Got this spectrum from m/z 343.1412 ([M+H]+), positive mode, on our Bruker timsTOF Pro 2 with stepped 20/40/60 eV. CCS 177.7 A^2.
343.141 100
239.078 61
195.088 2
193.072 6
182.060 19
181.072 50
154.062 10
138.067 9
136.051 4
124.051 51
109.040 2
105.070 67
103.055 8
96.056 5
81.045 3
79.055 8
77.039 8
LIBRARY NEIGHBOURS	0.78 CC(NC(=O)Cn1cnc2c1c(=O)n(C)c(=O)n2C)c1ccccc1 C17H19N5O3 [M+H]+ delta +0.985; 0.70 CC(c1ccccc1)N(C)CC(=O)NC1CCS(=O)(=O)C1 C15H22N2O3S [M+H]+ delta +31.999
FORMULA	C17H18N4O4
DIAGNOSTIC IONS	77.039 = phenyl
SMILES	Cn1c(=O)c2c(ncn2CC(=O)OCCc2ccccc2)n(C)c1=O
